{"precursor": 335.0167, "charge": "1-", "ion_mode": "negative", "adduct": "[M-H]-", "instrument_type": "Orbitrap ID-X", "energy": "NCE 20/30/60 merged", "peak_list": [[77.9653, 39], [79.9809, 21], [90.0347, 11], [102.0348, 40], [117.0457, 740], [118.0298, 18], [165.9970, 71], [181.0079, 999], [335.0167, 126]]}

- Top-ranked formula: C14H12N2O4S2
- Deduced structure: N#Cc1cccc(S(=O)(=O)NC(CC(=O)O)c2ccsc2)c1
